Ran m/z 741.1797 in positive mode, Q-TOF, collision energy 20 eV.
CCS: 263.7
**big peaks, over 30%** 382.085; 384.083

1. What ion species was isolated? [2M+Na]+
2. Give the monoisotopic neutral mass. 359.0958
3. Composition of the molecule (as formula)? C16H22ClNO4S
